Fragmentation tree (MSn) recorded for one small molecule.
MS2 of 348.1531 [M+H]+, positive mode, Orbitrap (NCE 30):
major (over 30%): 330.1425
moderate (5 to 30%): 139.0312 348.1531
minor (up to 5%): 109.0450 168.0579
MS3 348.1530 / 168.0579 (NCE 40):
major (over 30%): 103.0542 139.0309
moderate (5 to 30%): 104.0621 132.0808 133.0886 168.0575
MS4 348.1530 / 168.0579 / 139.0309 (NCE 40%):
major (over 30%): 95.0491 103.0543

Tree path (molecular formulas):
C20H24ClFNO+, minus C11H13FO gives C9H11ClN+, minus CH3N gives C8H8Cl+
Formula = C20H23ClFNO
Smiles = c1(Cl)ccc(C(O)CN2CCC(Cc3ccc(F)cc3)CC2)cc1
Name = Eliprodil
